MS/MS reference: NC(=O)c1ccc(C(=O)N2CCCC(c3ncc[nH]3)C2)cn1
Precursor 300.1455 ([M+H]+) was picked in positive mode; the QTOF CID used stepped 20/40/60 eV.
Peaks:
300.146 100 C15H18N5O2+
255.125 30 C14H15N4O+
149.035 16 C7H5N2O2+
121.040 11 C6H5N2O+
135.093 8 C8H11N2+
178.098 7 C9H12N3O+
78.035 6 C5H4N+
95.061 6 C5H7N2+
Collision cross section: 173.0
